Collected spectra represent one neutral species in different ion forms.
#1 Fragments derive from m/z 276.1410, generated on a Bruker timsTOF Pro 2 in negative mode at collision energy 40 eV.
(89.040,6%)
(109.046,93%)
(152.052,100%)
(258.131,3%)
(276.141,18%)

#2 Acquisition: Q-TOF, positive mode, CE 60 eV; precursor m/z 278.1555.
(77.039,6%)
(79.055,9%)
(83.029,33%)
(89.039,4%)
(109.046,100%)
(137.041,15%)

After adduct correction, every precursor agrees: 277.1483 from 276.1410 as [M-H]-, 277.1482 from 278.1555 as [M+H]+.
1. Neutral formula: C16H20FNO2
2. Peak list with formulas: from the [M+H]+ precursor, 137.041 C8H6FO+, 109.046 C7H6F+, 89.039 C7H5+, 79.055 C6H7+, 77.039 C6H5+
3. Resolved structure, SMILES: Cc1cc(F)ccc1C(=O)NC1C2CCC(C2)C1CO
